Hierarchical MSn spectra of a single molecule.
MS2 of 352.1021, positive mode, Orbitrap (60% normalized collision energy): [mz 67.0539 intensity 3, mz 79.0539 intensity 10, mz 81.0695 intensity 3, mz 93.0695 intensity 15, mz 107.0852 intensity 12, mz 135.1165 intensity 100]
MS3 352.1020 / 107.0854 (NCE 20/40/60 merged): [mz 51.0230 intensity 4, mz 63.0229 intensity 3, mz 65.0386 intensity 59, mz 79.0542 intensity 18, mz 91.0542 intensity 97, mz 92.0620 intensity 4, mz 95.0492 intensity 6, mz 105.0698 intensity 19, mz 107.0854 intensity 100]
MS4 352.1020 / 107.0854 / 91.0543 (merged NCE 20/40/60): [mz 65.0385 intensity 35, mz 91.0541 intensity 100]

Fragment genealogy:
C16H23BrN3O+, minus C8H12BrN3O gives C8H11+, minus CH4 gives C7H7+
ADDUCT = [M+H]+
FORMULA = C16H22BrN3O
SMILES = C(CC(=O)NC12CC3CC(CC(C3)C1)C2)n1cc(Br)cn1
